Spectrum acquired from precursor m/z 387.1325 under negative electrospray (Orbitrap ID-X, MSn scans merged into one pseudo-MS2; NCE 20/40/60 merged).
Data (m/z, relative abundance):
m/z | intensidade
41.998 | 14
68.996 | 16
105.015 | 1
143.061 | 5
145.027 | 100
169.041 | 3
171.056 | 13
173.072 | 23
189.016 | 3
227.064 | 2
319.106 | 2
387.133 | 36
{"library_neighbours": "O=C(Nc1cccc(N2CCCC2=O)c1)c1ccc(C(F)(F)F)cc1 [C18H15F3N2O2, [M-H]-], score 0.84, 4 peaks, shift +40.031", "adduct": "[M-H]-", "neutral_mass": "388.1399", "formula": "C21H19F3N2O2", "fragments": "173.072 C10H9N2O-, 171.056 C10H7N2O-, 145.027 C7H4F3-, 68.996 CF3-, 41.998 CNO-", "smiles": "O=C(Nc1ccc2c(c1)N(C(=O)C1CC1)CCC2)c1ccc(C(F)(F)F)cc1"}
